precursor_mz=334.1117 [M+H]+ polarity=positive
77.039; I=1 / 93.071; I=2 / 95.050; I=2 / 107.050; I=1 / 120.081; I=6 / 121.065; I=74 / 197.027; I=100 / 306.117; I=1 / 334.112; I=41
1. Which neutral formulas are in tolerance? C16H17FN3O2P (+0.5 ppm), C18H15N5S (-1.2 ppm), C17H19NO4S (+2.8 ppm), C15H16FN5OS (-4.6 ppm), C12H23ClF2NO3P (-8.4 ppm); 67 CHNOPSFCl formulas within 10 ppm
2. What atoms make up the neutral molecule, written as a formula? C17H19NO4S
3. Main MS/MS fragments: 197.027 C9H9O3S+, 121.065 C8H9O+, 120.081 C8H10N+
4. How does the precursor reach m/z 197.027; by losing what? C8H11NO
5. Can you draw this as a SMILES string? Cc1ccc(S(C)(=O)=O)cc1C(=O)N1CCCc2occc2C1
6. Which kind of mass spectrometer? Bruker timsTOF Pro 2
7. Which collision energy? 20 eV
8. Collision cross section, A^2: 176.6
